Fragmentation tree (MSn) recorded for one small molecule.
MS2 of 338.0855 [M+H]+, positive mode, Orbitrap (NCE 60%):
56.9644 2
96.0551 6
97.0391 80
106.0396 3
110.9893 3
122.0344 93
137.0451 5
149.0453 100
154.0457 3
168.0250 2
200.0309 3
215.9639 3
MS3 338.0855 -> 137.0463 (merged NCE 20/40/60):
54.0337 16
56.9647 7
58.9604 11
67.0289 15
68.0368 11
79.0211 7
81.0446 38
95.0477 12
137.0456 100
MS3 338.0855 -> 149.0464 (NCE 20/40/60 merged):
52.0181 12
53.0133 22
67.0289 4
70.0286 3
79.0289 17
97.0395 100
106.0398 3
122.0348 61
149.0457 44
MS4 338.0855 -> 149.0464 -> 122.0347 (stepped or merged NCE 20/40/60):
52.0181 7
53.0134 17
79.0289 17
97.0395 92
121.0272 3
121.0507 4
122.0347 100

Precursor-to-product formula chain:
C14H11F3N5O2+ -(C9H6F3NO)-> C5H5N4O+
FORMULA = C14H10F3N5O2
SMILES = C(C(=O)Nc1ccccc1C(F)(F)F)n1nc2ncccn2c1=O
